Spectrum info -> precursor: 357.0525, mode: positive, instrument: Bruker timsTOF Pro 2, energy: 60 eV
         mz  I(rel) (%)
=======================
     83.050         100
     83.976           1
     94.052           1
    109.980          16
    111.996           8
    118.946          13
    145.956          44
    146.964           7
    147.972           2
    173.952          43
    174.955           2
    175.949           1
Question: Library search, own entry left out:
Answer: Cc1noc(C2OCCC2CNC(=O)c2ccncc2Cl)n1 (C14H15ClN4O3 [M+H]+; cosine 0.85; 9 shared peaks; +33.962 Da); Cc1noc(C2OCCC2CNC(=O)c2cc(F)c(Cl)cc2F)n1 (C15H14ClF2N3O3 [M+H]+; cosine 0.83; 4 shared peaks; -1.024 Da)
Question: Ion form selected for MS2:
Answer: [M+H]+
Question: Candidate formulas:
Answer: C10H14F6N2OS2 (+0.1 ppm), C14H14Cl2N4O3 (+2.6 ppm), C13H13F5N2S2 (+3.3 ppm); 162 CHNOPSFCl formulas within 10 ppm
Question: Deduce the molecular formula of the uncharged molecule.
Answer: C14H14Cl2N4O3
Question: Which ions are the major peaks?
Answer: 173.952 C6H2Cl2NO+; 146.964 C5H3Cl2N+; 145.956 C5H2Cl2N+; 111.996 C5H3ClN+; 109.980 C5HClN+; 83.050 C5H7O+
Question: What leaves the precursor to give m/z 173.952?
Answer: C8H13N3O2
Question: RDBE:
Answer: 9
Question: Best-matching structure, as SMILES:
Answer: Cc1noc(C2OCCC2CNC(=O)c2c(Cl)cncc2Cl)n1
